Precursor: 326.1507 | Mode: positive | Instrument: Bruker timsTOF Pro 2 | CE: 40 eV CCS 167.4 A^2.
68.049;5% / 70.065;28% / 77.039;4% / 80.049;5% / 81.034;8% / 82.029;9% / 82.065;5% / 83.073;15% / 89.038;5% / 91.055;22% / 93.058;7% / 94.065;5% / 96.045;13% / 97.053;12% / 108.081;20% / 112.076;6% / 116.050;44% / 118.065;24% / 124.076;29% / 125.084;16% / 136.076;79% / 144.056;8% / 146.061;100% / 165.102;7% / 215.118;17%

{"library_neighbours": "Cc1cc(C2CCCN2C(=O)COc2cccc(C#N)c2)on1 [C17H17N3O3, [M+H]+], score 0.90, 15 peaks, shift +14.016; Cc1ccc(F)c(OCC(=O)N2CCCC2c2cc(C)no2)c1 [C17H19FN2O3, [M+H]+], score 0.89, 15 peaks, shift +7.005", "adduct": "[M+H]+", "formula": "C18H19N3O3", "diagnostic_ions": "91.055 = benzyl/tropylium; 70.065 = pyrrolinium (proline/pyrrolidine immonium)", "groups": "amide, nitrile, benzene ring, pyrrolidine", "smiles": "Cc1cc(C2CCCN2C(=O)COc2ccc(CC#N)cc2)on1"}
